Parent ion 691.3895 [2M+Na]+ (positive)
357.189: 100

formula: C17H26N4O3
fragments: 357.189 C17H26N4NaO3+
instrument: Bruker timsTOF Pro 2
collision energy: 20 eV
ccs: 256.6
